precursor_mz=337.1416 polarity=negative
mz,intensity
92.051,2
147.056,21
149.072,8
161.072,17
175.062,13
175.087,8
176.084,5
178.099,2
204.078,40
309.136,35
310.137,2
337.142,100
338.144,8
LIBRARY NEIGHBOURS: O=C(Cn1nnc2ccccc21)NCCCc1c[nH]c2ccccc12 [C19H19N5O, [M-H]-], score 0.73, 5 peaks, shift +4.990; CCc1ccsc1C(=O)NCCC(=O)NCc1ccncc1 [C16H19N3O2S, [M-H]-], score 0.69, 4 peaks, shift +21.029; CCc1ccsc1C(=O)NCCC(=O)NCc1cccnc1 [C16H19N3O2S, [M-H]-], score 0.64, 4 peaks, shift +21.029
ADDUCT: [M-H]-
NEUTRAL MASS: 338.1491
CANDIDATE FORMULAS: C17H18N6O2 (-0.7 ppm), C15H31O2PS2 (-4.2 ppm), C17H20F6 (+5.8 ppm); 51 CHNOPSFCl formulas within 10 ppm
FORMULA: C17H18N6O2
PRECURSOR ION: C17H17N6O2-
SMILES: c1(CNC(=O)CCNC(=O)Cn2nnc3ccccc32)cccnc1
INSTRUMENT: Bruker timsTOF Pro 2
COLLISION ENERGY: 20 eV
CCS: 188.8
